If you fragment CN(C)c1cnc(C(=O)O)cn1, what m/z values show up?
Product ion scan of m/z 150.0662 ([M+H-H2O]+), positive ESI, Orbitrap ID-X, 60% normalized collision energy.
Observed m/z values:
Major [>30%]: 80.0366 [C4H4N2+]
Moderate [5-30%]: 95.0600 53.0258 42.0337 [C2H4N+]
Minor [<5%]: 54.0336
